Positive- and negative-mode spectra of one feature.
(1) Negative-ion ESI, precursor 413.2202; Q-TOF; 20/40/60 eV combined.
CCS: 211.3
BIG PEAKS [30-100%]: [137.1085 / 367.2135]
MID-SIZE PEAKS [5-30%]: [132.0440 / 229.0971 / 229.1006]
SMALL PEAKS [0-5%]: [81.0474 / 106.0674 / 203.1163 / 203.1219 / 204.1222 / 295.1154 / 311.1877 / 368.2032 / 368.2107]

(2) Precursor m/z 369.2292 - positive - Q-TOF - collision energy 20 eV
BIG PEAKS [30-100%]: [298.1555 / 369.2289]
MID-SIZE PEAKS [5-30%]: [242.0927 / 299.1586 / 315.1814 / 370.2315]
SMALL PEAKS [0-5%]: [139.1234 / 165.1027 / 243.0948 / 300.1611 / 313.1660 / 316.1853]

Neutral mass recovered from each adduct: 368.2220 from 413.2202 as [M+HCOO]-; 368.2219 from 369.2292 as [M+H]+.
What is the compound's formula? C21H28N4O2. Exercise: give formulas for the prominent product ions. from the [M+HCOO]- precursor, 367.2135 C21H27N4O2-, 229.0971 C13H13N2O2-, 137.1085 C8H13N2-, 132.0440 C8H6NO-, 81.0474 C4H5N2-. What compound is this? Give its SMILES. CCC(C)n1ncc(C(=O)Nc2cc(C(=O)NCC3CC3)ccc2C)c1C.
